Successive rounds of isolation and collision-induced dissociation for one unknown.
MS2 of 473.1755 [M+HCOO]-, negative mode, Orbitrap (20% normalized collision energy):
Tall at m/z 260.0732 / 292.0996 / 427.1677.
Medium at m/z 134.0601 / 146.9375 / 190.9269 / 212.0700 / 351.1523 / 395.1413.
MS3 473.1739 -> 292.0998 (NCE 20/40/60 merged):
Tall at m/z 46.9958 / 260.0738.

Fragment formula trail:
C24H29N2O6S- -(C9H11NO3)-> C15H18NO3S-
{"formula": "C23H28N2O4S", "smiles": "COC(=O)C(CCSC)NC(=O)C(Cc1ccccc1)NC(=O)c1ccc(C)cc1"}
